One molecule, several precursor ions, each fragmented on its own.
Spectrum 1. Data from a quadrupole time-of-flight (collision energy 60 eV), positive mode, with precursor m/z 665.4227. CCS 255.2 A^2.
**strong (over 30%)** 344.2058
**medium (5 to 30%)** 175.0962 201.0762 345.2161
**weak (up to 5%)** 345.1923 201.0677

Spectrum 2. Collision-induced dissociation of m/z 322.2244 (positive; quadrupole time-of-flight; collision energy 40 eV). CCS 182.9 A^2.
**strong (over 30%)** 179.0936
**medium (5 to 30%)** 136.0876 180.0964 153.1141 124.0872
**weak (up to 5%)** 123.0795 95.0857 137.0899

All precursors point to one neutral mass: 321.2167 from 665.4227 as [2M+Na]+; 321.2171 from 322.2244 as [M+H]+.
FORMULA: C16H27N5O2
FRAGMENTS: from the [2M+Na]+ precursor, 344.2058 C16H27N5NaO2+; 201.0762 C10H9N4O+
SMILES: COCCC1(CNC(=O)NCCc2nnc3n2CCC3)CCC1
